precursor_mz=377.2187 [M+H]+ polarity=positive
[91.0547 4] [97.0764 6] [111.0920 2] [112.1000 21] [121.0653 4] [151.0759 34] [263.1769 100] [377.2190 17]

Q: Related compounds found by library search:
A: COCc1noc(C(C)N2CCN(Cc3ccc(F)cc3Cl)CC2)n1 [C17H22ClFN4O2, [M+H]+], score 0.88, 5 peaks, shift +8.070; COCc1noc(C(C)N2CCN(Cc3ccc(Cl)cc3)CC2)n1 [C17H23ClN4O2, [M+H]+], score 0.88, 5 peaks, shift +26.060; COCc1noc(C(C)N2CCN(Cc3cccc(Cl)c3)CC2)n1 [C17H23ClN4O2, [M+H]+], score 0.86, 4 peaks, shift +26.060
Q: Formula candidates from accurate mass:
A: C19H28N4O4 (+1.0 ppm), C16H29FN4O5 (-2.1 ppm), C14H29ClN8O2 (+3.3 ppm), C13H29N8O3P (+3.7 ppm), C17H25FN8O (-5.6 ppm); 43 CHNOPSFCl formulas within 10 ppm
Q: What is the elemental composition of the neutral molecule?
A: C19H28N4O4
Q: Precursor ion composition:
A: C19H29N4O4+
Q: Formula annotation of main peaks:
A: 263.1769 C15H23N2O2+, 151.0759 C9H11O2+, 121.0653 C8H9O+, 112.1000 C6H12N2+, 97.0764 C5H9N2+, 91.0547 C7H7+
Q: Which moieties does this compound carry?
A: methoxy; tertiary amine; benzene ring; piperazine
Q: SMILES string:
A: COCc1noc(C(C)N2CCN(Cc3cc(OC)cc(OC)c3)CC2)n1
Q: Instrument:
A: Bruker timsTOF Pro 2
Q: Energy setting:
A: 20/40/60 eV combined
Q: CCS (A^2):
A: 189.4
